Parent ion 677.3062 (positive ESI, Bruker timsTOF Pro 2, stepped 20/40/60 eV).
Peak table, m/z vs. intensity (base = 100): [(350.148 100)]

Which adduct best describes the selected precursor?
[2M+Na]+
Candidate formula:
C18H21N3O3
Does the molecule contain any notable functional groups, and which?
amide, urea, benzene ring, furan
2D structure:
O=C(NCCNC(=O)c1ccco1)NCC1CC1c1ccccc1
